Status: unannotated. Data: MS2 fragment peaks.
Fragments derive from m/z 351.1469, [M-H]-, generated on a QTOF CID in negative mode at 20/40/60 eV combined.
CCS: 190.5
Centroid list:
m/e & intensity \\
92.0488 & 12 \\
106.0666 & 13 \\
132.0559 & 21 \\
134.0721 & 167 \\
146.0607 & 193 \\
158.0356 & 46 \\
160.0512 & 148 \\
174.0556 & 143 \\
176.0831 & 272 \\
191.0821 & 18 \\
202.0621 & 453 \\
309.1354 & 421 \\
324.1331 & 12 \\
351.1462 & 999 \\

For [M-H]- the neutral molecule weighs 351.1469 + 1.0073 = 352.1542.
The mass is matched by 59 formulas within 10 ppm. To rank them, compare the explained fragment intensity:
C12H20N10OS -0.1 ppm, 100%
C16H21FN4O4 -1.4 ppm, 100%
C19H20N4O3 +1.8 ppm, 100%
C14H21ClN8O +4.2 ppm, 100%
C13H21N8O2P +4.7 ppm, 100%
Coverage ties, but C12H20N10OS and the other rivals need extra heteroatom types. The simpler C19H20N4O3 is right (+1.8 ppm; RDBE 12).
Can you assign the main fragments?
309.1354 C17H17N4O2-, loss of ketene (C2H2O)
202.0621 C10H8N3O2-, loss of C9H11NO
176.0831 C9H10N3O-, loss of C10H9NO2
146.0607 C9H8NO-, loss of C10H11N3O2
134.0721 C7H8N3-, loss of C12H11NO3
Possible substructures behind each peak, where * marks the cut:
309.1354 *Nc1ccc(C)c(C(=O)Nc2[nH]nc(-c3ccc(C)o3)c2C)c1
202.0621 *C(=O)Nc1[nH]nc(-c2ccc(C)o2)c1C
176.0831 *Nc1[nH]nc(-c2ccc(C)o2)c1C
146.0607 *c1cc(NC(C)=O)ccc1C
So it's CC(=O)Nc1ccc(C)c(C(=O)Nc2[nH]nc(-c3ccc(C)o3)c2C)c1, which fits C19H20N4O3.
